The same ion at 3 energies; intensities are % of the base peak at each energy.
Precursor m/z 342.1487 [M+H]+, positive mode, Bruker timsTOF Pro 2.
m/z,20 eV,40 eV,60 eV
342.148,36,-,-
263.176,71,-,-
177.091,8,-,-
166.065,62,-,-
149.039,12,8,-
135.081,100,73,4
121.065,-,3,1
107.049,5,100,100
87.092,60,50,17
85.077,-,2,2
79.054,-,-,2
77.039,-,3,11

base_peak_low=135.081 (C9H11O+); base_peak_high=107.049 (C7H7O+)
fragments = 263.176 C15H23N2O2+; 135.081 C9H11O+; 107.049 C7H7O+; 87.092 C4H11N2+; 77.039 C6H5+
formula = C15H23N3O4S
smiles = CCOc1ccc(CCC(=O)N2CCN(S(N)(=O)=O)CC2)cc1
